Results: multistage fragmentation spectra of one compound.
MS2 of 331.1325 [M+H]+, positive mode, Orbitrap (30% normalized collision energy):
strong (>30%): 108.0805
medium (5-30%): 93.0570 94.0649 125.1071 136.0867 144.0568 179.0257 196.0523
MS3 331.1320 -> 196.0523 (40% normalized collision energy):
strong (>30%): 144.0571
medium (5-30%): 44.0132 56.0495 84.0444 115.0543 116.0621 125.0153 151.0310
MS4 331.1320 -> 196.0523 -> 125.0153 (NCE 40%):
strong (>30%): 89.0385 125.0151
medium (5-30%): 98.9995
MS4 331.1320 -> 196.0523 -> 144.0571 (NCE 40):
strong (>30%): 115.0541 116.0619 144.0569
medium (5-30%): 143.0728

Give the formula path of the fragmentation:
C17H20ClN4O+ -(C7H9N3)-> C10H11ClNO+ -(C3H5NO)-> C7H6Cl+
{"formula": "C17H19ClN4O", "smiles": "Cn1nnc2c1CCC(NC(=O)C1CC1c1ccc(Cl)cc1)C2"}
